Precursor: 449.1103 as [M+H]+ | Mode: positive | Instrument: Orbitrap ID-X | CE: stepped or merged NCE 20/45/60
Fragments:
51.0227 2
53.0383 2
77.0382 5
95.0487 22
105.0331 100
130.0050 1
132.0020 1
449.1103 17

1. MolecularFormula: C23H20N4O2S2
2. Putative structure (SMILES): COc1ccc(-c2c(C)sc(=NC(=O)c3ccccc3)n2-c2cnc(SC)nc2)cc1
